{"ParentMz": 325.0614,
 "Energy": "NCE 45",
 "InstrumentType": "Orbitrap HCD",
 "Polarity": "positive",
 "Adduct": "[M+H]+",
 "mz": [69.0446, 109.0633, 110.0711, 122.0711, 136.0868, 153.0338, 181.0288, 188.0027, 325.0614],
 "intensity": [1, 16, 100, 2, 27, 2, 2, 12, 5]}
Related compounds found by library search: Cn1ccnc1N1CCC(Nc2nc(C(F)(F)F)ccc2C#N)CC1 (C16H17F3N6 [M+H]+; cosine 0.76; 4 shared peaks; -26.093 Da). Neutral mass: 324.0545. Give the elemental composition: C14H14Cl2N4O. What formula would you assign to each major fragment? 188.0027 C8H8Cl2N+, 136.0868 C7H10N3+, 110.0711 C5H8N3+, 109.0633 C5H7N3+. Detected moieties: amide, benzene ring, imidazole, aryl chloride. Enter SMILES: n12ccnc1N(C(C)C(=O)Nc1cc(Cl)ccc1Cl)CC2.
